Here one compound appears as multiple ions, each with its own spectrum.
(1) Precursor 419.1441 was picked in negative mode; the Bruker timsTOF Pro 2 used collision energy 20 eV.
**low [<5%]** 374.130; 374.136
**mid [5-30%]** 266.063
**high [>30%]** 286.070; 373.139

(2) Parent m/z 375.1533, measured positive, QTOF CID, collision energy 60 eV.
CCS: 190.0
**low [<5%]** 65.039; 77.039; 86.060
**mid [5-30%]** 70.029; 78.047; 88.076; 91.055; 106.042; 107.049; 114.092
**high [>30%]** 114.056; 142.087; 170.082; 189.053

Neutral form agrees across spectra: 374.1459 from 419.1441 as [M+HCOO]-, 374.1460 from 375.1533 as [M+H]+.
Neutral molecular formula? C17H21F3N2O4
Fragment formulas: from the [M+H]+ precursor, 189.053 C9H8F3O+, 142.087 C7H12NO2+, 114.056 C5H8NO2+, 91.055 C7H7+, 88.076 C4H10NO+
Predicted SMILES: C(=O)(CCC(=O)N1CCOCC1)NCc1cccc(OCC(F)(F)F)c1
